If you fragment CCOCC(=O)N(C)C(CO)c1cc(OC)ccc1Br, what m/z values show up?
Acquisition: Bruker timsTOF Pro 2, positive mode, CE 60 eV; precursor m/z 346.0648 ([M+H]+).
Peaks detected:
121.065 1.00 / 122.074 0.66 / 107.049 0.54 / 91.055 0.52
77.039 0.21 / 92.063 0.20 / 79.054 0.14 / 132.055 0.06
150.068 0.04 / 89.040 0.03 / 108.057 0.02 / 168.966 0.02
72.045 0.02 / 76.031 0.02
CCS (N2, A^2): 168.7
